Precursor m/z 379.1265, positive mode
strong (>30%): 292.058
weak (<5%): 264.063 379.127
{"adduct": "[M+H]+", "formula": "C17H22N4O2S2", "fragments": "292.058 C13H14N3OS2+, 264.063 C12H14N3S2+", "rdbe": "9", "smiles": "CC(Sc1nc(N)c2c3c(sc2n1)CCCC3)C(=O)N1CCOCC1", "instrument": "Bruker timsTOF Pro 2", "collision_energy": "20 eV", "ccs": "190.6"}
